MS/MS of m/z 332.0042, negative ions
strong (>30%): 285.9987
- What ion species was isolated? [M+HCOO]-
- Neutral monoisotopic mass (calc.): 287.0058
- Deduce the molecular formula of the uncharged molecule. C13H10BrN3
- Structural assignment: N#Cc1ccc(NCc2cccc(Br)c2)cn1
- Which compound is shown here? 5-[(3-Bromophenyl)methylamino]pyridine-2-carbonitrile
- Instrument: Orbitrap ID-X
- CE: NCE 15%
